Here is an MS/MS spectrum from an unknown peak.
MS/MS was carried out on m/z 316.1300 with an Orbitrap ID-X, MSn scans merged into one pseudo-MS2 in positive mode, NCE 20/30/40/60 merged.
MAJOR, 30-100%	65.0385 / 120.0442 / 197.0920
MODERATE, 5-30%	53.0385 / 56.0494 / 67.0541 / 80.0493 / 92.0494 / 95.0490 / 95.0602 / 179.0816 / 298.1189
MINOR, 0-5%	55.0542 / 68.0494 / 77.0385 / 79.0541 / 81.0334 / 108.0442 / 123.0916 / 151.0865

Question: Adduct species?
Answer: [M+H]+
Question: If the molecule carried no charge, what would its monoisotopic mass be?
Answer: 315.1219
Question: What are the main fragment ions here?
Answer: 179.0816 C9H11N2O2+; 120.0442 C7H6NO+; 92.0494 C6H6N+
Question: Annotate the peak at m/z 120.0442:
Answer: C7H6NO+
Question: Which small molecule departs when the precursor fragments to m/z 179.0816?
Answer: C7H7NO2
Question: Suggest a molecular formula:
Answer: C16H17N3O4
Question: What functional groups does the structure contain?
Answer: carboxylic acid, amide, benzene ring
Question: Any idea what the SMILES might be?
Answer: CCc1c(CC)n[nH]c(=O)c1C(=O)Nc1ccc(C(=O)O)cc1
